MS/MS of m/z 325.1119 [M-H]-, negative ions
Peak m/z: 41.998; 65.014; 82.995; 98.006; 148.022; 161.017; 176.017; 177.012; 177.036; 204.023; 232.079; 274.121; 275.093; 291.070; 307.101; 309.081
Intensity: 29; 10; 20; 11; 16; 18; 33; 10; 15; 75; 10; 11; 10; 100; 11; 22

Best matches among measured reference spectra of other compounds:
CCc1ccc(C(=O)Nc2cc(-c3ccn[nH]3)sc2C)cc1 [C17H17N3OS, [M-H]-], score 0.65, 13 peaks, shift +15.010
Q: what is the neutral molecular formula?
C17H18N4OS
Annotate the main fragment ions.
291.070 C16H11N4S-; 204.023 C9H6N3OS-; 41.998 CNO-
Which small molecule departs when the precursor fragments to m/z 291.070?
CH6O
So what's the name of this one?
3-(DIMETHYLAMINO)-N-[2-METHYL-5-(1H-PYRAZOL-5-YL)THIOPHEN-3-YL]BENZAMIDE
Output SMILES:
Cc1sc(-c2ccn[nH]2)cc1NC(=O)c1cccc(N(C)C)c1
Instrument:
Orbitrap ID-X
Which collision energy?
NCE 60%
